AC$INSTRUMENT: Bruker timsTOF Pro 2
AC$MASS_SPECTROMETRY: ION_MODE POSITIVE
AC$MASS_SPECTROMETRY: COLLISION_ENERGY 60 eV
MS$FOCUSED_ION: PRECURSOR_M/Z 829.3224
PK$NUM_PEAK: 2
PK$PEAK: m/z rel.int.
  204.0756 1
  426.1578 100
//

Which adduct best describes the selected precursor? [2M+Na]+
Formula: C19H25N5O3S
Unsaturation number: 10
